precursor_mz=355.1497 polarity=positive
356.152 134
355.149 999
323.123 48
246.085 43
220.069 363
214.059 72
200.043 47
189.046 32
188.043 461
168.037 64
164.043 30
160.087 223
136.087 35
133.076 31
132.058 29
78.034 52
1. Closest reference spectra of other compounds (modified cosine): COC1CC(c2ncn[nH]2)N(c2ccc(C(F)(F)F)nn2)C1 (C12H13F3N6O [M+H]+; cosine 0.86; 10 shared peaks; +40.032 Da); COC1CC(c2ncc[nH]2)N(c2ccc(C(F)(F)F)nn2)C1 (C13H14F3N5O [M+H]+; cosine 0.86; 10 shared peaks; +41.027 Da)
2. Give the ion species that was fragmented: [M+H]+
3. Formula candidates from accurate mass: C19H27ClO2S (+1.1 ppm), C15H17F3N6O (+2.3 ppm), C12H18N8O5 (+6.8 ppm), C22H23FOS (-8.3 ppm), C15H23N4O4P (-9.2 ppm); 75 CHNOPSFCl formulas within 10 ppm
4. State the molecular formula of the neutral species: C15H17F3N6O
5. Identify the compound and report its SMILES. COC1CC(c2nc(C3CC3)n[nH]2)N(c2ccc(C(F)(F)F)nn2)C1
6. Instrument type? Bruker timsTOF Pro 2
7. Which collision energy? 20/40/60 eV combined
8. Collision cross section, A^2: 178.4
